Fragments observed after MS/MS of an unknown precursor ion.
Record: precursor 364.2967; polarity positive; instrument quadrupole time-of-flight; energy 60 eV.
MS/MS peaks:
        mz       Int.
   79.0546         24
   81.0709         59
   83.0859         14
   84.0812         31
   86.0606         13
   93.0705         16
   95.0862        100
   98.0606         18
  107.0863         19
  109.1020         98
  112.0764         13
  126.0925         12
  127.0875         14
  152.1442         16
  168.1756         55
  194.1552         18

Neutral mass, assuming [M+H]+: 364.2967 - 1.0073 = 363.2894 Da.
Mass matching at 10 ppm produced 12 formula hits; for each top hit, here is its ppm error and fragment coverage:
C21H37N3O2 +2.3 ppm, 100%
C14H34FN9O +6.6 ppm, 85%
C17H33N9 +9.7 ppm, 86%
With C21H37N3O2, the peak at m/z 127.0875 becomes C6H11N2O+; with C17H33N9 it stays unassigned.
Formula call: C21H37N3O2 | +2.3 ppm | RDBE 5
Formulas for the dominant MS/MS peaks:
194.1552 C12H20NO+, loss of C9H18N2O
168.1756 C11H22N+, loss of C10H16N2O2
109.1020 C8H13+, loss of C13H25N3O2
107.0863 C8H11+, loss of C13H27N3O2
98.0606 C5H8NO+, loss of C16H30N2O
95.0862 C7H11+, loss of C14H27N3O2
84.0812 C5H10N+, loss of C16H28N2O2; tetrahydropyridinium (piperidine type)
81.0709 C6H9+, loss of C15H29N3O2
79.0546 C6H7+, loss of C15H31N3O2
Verdict: CC(C)C(=O)N1CCC(NC(=O)N2CCCC3(CCCCC3)CC2)CC1 (formula C21H37N3O2).
Be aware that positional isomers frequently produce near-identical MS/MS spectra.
